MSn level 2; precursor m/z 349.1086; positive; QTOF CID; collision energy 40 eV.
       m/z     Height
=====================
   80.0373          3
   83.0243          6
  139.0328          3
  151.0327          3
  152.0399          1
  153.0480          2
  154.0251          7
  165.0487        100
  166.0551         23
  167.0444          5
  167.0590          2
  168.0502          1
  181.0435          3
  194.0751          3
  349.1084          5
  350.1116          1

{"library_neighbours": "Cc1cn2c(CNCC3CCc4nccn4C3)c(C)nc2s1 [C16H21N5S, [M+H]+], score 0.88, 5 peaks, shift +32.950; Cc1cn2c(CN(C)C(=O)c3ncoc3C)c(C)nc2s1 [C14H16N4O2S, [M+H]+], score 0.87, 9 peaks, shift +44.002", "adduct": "[M+H]+", "candidate_formulas": "C14H16N6O3S (+2.5 ppm), C16H14F2N4O3 (-6.0 ppm), C13H20N2O7S (+6.3 ppm); 106 CHNOPSFCl formulas within 10 ppm", "formula": "C14H16N6O3S", "fragments": "165.0487 C8H9N2S+, 154.0251 C5H4N3O3+, 139.0328 C6H7N2S+, 80.0373 C4H4N2+", "name": "N-({2,6-dimethylimidazo[2,1-b][1,3]thiazol-5-yl}methyl)-N,1-dimethyl-4-nitro-1H-pyrazole-5-carboxamide", "smiles": "[O-][N+](=O)c1cnn(C)c1C(=O)N(C)Cc1c(C)nc2sc(C)cn12"}
